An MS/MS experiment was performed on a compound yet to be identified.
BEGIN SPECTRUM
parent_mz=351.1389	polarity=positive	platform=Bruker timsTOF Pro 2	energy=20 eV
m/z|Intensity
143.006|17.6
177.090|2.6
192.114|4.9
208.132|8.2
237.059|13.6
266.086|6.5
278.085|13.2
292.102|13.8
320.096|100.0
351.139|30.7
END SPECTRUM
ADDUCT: [M+H]+
FORMULA: C17H20ClFN4O
GROUPS: lactam, secondary amine, benzene ring, pyrazole, aryl fluoride, aryl chloride
SMILES: Clc1ccc(F)c(CNC2CCC(=O)N(C)C2c2ccnn2C)c1
